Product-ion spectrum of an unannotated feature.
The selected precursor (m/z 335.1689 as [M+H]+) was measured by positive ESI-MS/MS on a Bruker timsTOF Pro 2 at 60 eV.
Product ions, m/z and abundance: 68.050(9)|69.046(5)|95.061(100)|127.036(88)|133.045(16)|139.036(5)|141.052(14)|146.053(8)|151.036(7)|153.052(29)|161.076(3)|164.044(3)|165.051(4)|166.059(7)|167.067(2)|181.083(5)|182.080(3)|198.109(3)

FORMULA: C17H20F2N4O
SMILES: CC(NC(=O)N1CCC(c2ccc(F)c(F)c2)CC1)c1cn[nH]c1
